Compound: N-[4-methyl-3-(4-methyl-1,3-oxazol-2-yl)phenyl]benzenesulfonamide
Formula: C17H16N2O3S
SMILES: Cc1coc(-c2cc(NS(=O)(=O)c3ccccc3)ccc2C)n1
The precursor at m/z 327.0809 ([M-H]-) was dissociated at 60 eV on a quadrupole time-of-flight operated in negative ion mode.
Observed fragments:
m/z:77.0403 y:3 assignment:C6H5-
m/z:93.0349 y:16
m/z:103.0437 y:4 assignment:C7H5N-
m/z:129.0464 y:15
m/z:130.0539 y:41
m/z:131.0620 y:100
m/z:141.0018 y:13 assignment:C6H5O2S-
m/z:143.0618 y:4 assignment:C9H7N2-
m/z:157.0776 y:8 assignment:C10H9N2-
m/z:159.0931 y:2 assignment:C10H11N2-
m/z:180.0826 y:2
m/z:187.0879 y:11 assignment:C11H11N2O-
m/z:204.0693 y:5
m/z:205.0777 y:87
m/z:207.0935 y:35
m/z:217.0764 y:5
m/z:219.0934 y:10
m/z:271.0554 y:39 assignment:C14H11N2O2S-
m/z:283.0555 y:4 assignment:C15H11N2O2S-
